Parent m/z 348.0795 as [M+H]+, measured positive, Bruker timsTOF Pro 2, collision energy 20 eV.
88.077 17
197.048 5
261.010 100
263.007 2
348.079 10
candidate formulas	C14H13F4N3OS (+2.0 ppm), C21H14ClNO2 (+2.6 ppm), C13H18ClN3O4S (+4.5 ppm), C7H14F5N3O7 (-8.5 ppm); 103 CHNOPSFCl formulas within 10 ppm
formula	C13H18ClN3O4S
smiles	COC1CN(S(=O)(=O)Nc2ccc(C(=O)N(C)C)c(Cl)c2)C1
name	2-chloro-4-{[(3-methoxyazetidin-1-yl)sulfonyl]amino}-N,N-dimethylbenzamide
